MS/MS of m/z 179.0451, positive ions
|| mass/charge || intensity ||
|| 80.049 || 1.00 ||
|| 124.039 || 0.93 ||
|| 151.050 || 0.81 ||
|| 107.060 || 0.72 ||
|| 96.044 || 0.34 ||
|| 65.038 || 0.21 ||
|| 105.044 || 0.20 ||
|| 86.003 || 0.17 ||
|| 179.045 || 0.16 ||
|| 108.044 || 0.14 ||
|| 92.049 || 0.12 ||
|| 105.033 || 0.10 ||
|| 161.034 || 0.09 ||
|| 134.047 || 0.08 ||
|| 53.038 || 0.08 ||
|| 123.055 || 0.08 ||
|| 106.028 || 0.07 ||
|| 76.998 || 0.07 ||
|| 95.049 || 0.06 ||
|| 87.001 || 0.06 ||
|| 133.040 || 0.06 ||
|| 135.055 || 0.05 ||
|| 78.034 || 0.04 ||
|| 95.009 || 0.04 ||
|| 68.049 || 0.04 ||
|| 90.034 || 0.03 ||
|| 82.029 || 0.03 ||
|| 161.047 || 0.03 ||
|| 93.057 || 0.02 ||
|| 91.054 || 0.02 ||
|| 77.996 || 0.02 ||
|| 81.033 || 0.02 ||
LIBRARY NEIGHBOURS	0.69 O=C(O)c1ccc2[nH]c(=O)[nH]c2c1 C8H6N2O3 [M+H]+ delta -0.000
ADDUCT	[M+H]+
NEUTRAL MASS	178.0378
CANDIDATE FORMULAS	C8H6N2O3 (-0.1 ppm), C6H8F2N2S (+1.1 ppm)
FORMULA	C8H6N2O3
PRECURSOR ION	C8H7N2O3+
DIAGNOSTIC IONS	105.033 = benzoyl
GROUPS	carboxylic acid, benzene ring, pyrazole
SMILES	O=C(O)c1ccc2[nH][nH]c(=O)c2c1
INSTRUMENT	Orbitrap ID-X
COLLISION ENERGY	NCE 45%
